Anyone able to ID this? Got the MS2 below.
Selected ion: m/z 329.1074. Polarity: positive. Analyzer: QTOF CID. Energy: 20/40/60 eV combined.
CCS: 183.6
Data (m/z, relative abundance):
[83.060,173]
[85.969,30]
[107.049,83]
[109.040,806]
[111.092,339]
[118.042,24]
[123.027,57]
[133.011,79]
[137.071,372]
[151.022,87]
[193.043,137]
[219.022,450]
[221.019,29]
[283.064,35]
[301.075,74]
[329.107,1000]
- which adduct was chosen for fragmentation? [M+H]+
- MONOISOTOPIC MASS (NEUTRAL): 328.0994
- Parent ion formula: C16H17N4O2S+
- formula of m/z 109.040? C5H5N2O+
- Loss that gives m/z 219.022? C6H10N2
- MolecularFormula: C16H16N4O2S
- SMILES: CCn1nc(C)cc1C(=O)Nc1nc(-c2cccc(O)c2)cs1
- Name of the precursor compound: 1-ethyl-N-[4-(3-hydroxyphenyl)-1,3-thiazol-2-yl]-3-methyl-1H-pyrazole-5-carboxamide
